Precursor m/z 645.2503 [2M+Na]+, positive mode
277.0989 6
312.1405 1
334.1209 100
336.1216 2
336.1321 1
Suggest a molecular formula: C14H21N3O3S. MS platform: Bruker timsTOF Pro 2. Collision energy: 20/40/60 eV combined. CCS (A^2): 240.3.
